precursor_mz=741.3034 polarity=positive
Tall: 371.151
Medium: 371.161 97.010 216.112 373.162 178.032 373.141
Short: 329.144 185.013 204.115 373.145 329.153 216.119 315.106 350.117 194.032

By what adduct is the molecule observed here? [2M+H]+
Which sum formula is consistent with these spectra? C19H22N4O2S
Annotated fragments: 329.144 C17H21N4OS+, 178.032 C9H8NOS+, 97.010 C5H5S+
Please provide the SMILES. CC(=O)N(Cc1ccsc1)C1CC12CCN(C(=O)c1ccnnc1)CC2
What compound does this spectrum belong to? N-[6-(pyridazine-4-carbonyl)-6-azaspiro[2.5]octan-1-yl]-N-[(thiophen-3-yl)methyl]acetamide
Which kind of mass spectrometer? Bruker timsTOF Pro 2
Which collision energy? stepped 20/40/60 eV
